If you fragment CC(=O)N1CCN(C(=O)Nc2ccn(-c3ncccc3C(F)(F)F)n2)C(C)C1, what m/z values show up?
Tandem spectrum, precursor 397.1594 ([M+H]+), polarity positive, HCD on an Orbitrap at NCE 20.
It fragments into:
large (over 30%):
127.0866 [C6H11N2O+], 143.1180 [C7H15N2O+], 169.0973 [C8H13N2O2+]
medium (5 to 30%):
255.0493 [C10H6F3N4O+], 397.1598 [C17H20F3N6O2+], 101.1073 [C5H13N2+], 187.1080
small (up to 5%):
235.0432, 86.0600 [C4H8NO+], 126.0914 [C7H12NO+], 210.1241
